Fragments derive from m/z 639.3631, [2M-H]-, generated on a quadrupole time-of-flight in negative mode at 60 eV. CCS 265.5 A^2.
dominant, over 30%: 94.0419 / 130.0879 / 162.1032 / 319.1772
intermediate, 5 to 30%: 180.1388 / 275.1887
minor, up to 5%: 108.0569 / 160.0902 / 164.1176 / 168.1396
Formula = C16H24N4O3
Precursor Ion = C32H47N8O6-
Fragments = 319.1772 C16H23N4O3-, 130.0879 C6H12NO2-, 94.0419 C4H4N3-
Rdbe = 7
Smiles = CC(C)CC(NC(=O)C1CCN(c2cnccn2)CC1)C(=O)O
